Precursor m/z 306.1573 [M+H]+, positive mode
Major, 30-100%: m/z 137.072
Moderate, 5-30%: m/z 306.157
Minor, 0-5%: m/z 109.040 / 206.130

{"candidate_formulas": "C8H21F2N5O5 (-3.4 ppm), C14H19N5O3 (+4.0 ppm), C12H16FN9 (-4.1 ppm), C9H19F4N5O2 (+8.3 ppm), C11H20F5N3O (-8.6 ppm); 20 CHNOPSFCl formulas within 10 ppm", "formula": "C14H19N5O3", "fragments": "137.072 C7H9N2O+; 109.040 C5H5N2O+", "smiles": "CCn1cc(C(=O)NC2COCC2Oc2cn[nH]c2)c(C)n1", "instrument": "Bruker timsTOF Pro 2", "collision_energy": "20 eV"}
